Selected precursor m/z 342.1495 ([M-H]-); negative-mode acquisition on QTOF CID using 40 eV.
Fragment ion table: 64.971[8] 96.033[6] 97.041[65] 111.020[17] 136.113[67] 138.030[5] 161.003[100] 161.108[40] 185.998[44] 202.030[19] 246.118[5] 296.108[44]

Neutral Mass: 343.1566
Precursor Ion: C15H24N3O4S-
Fragments: 296.108 C13H18N3O3S-; 246.118 C11H20NO3S-; 185.998 C5H4N3O3S-; 161.003 C4H5N2O3S-; 136.113 C9H14N-; 97.041 C4H5N2O-; 96.033 C4H4N2O-; 64.971 HO2S-
Neutral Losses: C2H6O (ethanol) to 296.108
Formula: C15H25N3O4S
Rdbe: 5
Groups: sulfonamide
Smiles: CCOC1CC(NS(=O)(=O)c2c(N)noc2C)C12CCCCC2
